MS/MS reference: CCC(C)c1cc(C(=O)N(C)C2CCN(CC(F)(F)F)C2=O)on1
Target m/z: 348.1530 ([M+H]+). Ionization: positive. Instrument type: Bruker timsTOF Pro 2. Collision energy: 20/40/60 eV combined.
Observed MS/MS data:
strong (>30%): 112.0376 197.0902 292.0905 348.1532
medium (5-30%): 68.0134 92.0311 124.0763 140.1074 152.0714 169.0956 181.1345 195.0746 209.1288
weak (<5%): 153.0691 264.0954
